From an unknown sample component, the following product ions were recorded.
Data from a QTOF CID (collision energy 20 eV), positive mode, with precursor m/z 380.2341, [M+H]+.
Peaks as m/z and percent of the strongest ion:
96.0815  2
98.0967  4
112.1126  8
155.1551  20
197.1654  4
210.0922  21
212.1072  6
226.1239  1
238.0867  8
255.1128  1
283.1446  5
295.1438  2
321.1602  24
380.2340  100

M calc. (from [M+H]+): 380.2341 - 1.0073 = 379.2268 Da
A 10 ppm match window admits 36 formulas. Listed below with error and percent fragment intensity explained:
C23H29N3O2 +2.2 ppm, 100%
C13H27F2N9O2 +3.3 ppm, 98%
C18H30ClN7 +4.5 ppm, 94%
C16H34FN5S2 +7.5 ppm, 100%
Result: C23H29N3O2 (+2.2 ppm, RDBE 11). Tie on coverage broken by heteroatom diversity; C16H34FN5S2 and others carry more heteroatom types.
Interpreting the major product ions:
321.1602 C20H21N2O2+, loss of C3H9N
283.1446 C17H19N2O2+, loss of C6H11N
238.0867 C15H12NO2+, loss of C8H18N2
212.1072 C14H14NO+, loss of C9H16N2O
210.0922 C14H12NO+, loss of C9H18N2O
155.1551 C9H19N2+, loss of C14H11NO2
112.1126 C7H14N+, loss of C16H16N2O2
98.0967 C6H12N+, loss of C17H18N2O2
Substructures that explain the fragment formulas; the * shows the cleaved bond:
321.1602 *C1CCN(Cc2cc(-c3c(OC)ccc4ccccc34)no2)CC1
238.0867 *Cc1cc(-c2c(OC)ccc3ccccc23)no1
210.0922 *Cc1cc(-c2c(*)ccc3ccccc23)no1
155.1551 *CN1CCC(NC(C)C)CC1
Output: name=1-{[3-(2-methoxynaphthalen-1-yl)-1,2-oxazol-5-yl]methyl}-N-(propan-2-yl)piperidin-4-amine; formula=C23H29N3O2; smiles=COc1ccc2ccccc2c1-c1cc(CN2CCC(NC(C)C)CC2)on1
